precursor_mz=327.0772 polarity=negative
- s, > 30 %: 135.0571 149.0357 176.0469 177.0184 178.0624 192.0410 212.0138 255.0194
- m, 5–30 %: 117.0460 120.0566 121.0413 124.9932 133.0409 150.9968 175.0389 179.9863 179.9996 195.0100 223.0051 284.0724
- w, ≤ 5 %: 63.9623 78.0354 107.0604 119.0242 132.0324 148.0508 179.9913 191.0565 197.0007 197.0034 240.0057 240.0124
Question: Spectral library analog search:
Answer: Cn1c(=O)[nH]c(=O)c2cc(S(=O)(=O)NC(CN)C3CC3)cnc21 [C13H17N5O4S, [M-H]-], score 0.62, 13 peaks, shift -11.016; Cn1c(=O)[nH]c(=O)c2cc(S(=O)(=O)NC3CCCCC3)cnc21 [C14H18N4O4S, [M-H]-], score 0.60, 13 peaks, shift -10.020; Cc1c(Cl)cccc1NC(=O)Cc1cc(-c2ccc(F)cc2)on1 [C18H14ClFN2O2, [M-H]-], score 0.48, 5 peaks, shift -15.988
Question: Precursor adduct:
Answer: [M-H]-
Question: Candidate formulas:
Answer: C10H10F2N8O3 (+0.3 ppm), C12H16N4O5S (+1.0 ppm), C11H21ClN2O5S (-4.6 ppm); 85 CHNOPSFCl formulas within 10 ppm
Question: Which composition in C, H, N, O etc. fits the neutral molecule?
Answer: C12H16N4O5S
Question: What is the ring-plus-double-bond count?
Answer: 7
Question: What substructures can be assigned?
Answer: alcohol; sulfonamide; pyridine; pyrimidine
Question: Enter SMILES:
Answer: CCC(CO)NS(=O)(=O)c1cnc2c(c1)c(=O)[nH]c(=O)n2C
Question: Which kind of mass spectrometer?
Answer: Bruker timsTOF Pro 2
Question: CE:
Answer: 40 eV
Question: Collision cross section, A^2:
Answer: 171.5
